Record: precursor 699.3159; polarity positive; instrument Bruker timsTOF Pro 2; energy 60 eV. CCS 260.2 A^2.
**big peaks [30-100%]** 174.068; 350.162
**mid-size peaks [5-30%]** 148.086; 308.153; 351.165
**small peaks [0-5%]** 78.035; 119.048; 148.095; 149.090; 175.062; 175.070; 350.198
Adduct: [2M+H]+
Neutral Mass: 349.1539
Precursor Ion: C38H39N10O4+
Fragments: 350.162 C19H20N5O2+; 308.153 C17H18N5O+; 174.068 C9H8N3O+
Formula: C19H19N5O2
Rdbe: 13
Groups: amide, benzene ring, pyridine, pyrazole
Smiles: c1c(C(=O)Nc2ccc3c(c2)CCN3C(C)=O)cnc2c1c(C)nn2C
